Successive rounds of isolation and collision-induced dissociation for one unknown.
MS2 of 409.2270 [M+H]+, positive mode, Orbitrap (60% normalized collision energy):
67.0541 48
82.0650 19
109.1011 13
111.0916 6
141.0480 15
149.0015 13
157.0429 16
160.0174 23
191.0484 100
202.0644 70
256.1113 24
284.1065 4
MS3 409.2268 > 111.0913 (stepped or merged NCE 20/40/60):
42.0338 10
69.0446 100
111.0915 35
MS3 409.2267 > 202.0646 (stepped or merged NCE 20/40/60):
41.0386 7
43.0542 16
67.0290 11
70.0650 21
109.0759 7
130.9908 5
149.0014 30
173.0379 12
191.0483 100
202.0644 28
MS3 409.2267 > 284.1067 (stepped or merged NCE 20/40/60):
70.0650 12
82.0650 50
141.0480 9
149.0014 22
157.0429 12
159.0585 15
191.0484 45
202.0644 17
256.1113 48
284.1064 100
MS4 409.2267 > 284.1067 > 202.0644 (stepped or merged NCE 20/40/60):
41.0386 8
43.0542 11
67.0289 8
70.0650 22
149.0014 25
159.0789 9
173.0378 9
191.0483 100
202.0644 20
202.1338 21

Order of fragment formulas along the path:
C20H33N4O3S+ -(C14H22N2O3S)-> C6H11N2+
C20H33N4O3S+ -(C13H21NO)-> C7H12N3O2S+
C20H33N4O3S+ -(C8H15N)-> C12H18N3O3S+ -(C5H6O)-> C7H12N3O2S+
Formula: C20H32N4O3S
Smiles: CC(C)n1cnc(S(=O)(=O)N2CCC(C(=O)NCCC3=CCCCC3)CC2)c1
Name: N-[2-(CYCLOHEX-1-EN-1-YL)ETHYL]-1-{[1-(PROPAN-2-YL)-1H-IMIDAZOL-4-YL]SULFONYL}PIPERIDINE-4-CARBOXAMIDE
